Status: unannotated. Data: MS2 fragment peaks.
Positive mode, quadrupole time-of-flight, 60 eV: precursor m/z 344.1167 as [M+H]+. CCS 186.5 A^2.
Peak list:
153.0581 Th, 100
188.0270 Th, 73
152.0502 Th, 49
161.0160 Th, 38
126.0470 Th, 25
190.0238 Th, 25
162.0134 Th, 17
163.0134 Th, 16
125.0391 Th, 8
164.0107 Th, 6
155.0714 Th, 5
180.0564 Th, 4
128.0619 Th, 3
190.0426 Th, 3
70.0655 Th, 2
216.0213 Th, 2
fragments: 188.0270 C11H7ClN+; 153.0581 C11H7N+; 152.0502 C11H6N+
diagnostic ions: 70.0655 = pyrrolinium (proline/pyrrolidine immonium)
formula: C18H18ClN3O2
rdbe: 11
smiles: CC(=O)NC1CCN(C(=O)c2cncc(-c3ccc(Cl)cc3)c2)C1
name: N-{1-[5-(4-chlorophenyl)pyridine-3-carbonyl]pyrrolidin-3-yl}acetamide
